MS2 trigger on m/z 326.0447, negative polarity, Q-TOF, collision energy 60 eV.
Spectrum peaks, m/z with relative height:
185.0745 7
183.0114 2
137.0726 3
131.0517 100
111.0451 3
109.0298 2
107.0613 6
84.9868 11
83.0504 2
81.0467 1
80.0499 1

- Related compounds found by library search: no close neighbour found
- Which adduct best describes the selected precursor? [M-H]-
- exact_mass_neutral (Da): 327.0511
- Formulas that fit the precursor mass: C13H14FN3O2S2 (+2.5 ppm), C18H11F2NOS (-3.0 ppm), C9H11F6NO5 (-6.6 ppm); 87 CHNOPSFCl formulas within 10 ppm
- Molecular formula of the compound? C13H14FN3O2S2
- Tentative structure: O=C(Nc1nc(-c2cccs2)ns1)C1(CF)CCOCC1
- Name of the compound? 4-(fluoromethyl)-N-[3-(thiophen-2-yl)-1,2,4-thiadiazol-5-yl]oxane-4-carboxamide
